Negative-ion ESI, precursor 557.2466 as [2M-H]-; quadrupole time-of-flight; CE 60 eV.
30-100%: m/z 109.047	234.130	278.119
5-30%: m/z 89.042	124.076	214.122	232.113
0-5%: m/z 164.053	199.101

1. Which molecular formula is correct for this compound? C15H18FNO3
2. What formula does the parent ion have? C30H35F2N2O6-
3. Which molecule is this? 2-[1-(3-fluoro-2-methylbenzoyl)piperidin-4-yl]acetic acid
4. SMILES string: C(=O)(c1cccc(F)c1C)N1CCC(CC(=O)O)CC1
